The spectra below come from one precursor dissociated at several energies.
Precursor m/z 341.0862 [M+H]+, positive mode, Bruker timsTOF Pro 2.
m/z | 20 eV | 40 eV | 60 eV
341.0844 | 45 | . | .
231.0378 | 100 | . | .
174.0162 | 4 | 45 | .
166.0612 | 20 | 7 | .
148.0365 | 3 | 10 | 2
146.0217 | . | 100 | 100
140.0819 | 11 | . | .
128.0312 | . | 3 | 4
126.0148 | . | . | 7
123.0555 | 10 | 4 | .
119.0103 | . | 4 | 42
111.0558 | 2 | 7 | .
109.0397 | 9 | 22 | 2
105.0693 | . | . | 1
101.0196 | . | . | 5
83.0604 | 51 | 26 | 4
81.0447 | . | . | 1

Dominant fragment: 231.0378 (C9H6F3N2O2+) at low energy, 146.0217 (C6H3F3N+) at high energy.
Molecular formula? C14H11F3N4O3
Any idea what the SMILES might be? O=C(NCc1nc(C2CC2)no1)C(=O)Nc1ccc(F)c(F)c1F
